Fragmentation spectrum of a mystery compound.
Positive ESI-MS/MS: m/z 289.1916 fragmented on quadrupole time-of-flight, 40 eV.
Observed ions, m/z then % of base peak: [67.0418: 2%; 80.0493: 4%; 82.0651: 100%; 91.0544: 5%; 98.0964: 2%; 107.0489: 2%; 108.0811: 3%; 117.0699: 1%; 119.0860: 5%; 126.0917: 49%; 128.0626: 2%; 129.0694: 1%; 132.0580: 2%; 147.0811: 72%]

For [M+H]+ the neutral molecule weighs 289.1916 - 1.0073 = 288.1843.
Formula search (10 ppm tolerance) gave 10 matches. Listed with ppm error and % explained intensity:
C17H24N2O2 +1.9 ppm, 99%
C14H25FN2O3 -2.1 ppm, 65%
C12H25ClN6 +4.9 ppm, 74%
C10H21FN8O +7.2 ppm, 70%
C17H24N2O2 (+1.9 ppm, RDBE 7) gives the best fit to the product ions.
MS2 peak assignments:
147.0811 C10H11O+, loss of C7H14N2O
126.0917 C7H12NO+, loss of C10H13NO
119.0860 C9H11+, loss of C8H14N2O2
91.0544 C7H7+, loss of C10H18N2O2; benzyl/tropylium
82.0651 C5H8N+, loss of C12H17NO2
Bond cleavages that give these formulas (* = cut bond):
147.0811 *CCc1ccc2c(c1)CCO2
126.0917 *C(=O)CCC1CCNC1
82.0651 *CC1CCNC1
Conclusion: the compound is O=C(CCC1CCNC1)NCCc1ccc2c(c1)CCO2, formula C17H24N2O2.
